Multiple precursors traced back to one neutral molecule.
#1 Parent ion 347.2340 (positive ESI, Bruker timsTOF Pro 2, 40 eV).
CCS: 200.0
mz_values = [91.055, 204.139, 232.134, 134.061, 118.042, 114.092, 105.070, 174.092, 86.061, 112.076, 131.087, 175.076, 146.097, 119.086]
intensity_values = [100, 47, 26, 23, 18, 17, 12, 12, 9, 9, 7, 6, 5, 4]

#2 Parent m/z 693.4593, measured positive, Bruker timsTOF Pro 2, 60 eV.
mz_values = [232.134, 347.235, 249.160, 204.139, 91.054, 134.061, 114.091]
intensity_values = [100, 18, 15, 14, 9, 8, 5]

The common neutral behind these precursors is 346.2267 from 347.2340 as [M+H]+, 346.2260 from 693.4593 as [2M+H]+.
{"formula": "C20H30N2O3", "fragments": "from the [2M+H]+ precursor, 347.235 C20H31N2O3+, 249.160 C14H21N2O2+, 232.134 C14H18NO2+, 204.139 C13H18NO+, 91.054 C7H7+", "smiles": "C1(C)CN(C(=O)c2ccc(CNC3CCOCC3C)cc2)CC(C)O1", "name": "N-{[4-(2,6-dimethylmorpholine-4-carbonyl)phenyl]methyl}-3-methyloxan-4-amine"}
